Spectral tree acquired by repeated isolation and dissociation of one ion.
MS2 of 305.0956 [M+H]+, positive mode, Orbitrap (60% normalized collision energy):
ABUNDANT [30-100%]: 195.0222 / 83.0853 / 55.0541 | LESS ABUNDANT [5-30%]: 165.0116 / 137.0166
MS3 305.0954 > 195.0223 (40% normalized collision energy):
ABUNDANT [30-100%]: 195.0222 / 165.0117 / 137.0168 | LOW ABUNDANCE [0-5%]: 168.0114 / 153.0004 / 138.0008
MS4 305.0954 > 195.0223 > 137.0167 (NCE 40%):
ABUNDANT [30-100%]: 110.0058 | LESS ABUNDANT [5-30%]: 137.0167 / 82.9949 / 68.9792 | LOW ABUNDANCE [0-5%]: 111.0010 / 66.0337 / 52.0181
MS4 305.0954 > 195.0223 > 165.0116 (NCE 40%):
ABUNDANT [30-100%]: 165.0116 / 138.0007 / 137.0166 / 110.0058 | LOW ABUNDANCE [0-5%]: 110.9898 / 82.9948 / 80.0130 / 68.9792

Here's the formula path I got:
C15H17N2O3S+ -(C7H10O)-> C8H7N2O2S+ -(C2H2O2)-> C6H5N2S+
C15H17N2O3S+ -(C7H10O)-> C8H7N2O2S+ -(CH2O)-> C7H5N2OS+
Q: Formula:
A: C15H16N2O3S
Q: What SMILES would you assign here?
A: O=C(Nc1nc2cc3c(cc2s1)OCO3)C1CCCCC1
